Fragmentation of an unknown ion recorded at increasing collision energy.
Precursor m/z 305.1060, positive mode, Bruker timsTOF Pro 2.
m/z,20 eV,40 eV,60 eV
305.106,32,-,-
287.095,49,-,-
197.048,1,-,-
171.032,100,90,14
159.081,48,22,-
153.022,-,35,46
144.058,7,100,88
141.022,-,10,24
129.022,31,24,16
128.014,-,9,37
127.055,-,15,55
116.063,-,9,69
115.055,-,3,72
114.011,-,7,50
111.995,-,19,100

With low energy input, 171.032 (C7H8ClN2O+) is the prominent product ion; with high energy input, 111.995 (C5H3ClN+) is.
adduct	[M+H]+
fragments	287.095 C16H16ClN2O+, 171.032 C7H8ClN2O+, 159.081 C11H11O+, 153.022 C7H6ClN2+, 141.022 C6H6ClN2+, 129.022 C5H6ClN2+, 127.055 C10H7+, 116.063 C9H8+
formula	C16H17ClN2O2
smiles	COc1cccc(C2CC(O)CN2c2ncccc2Cl)c1
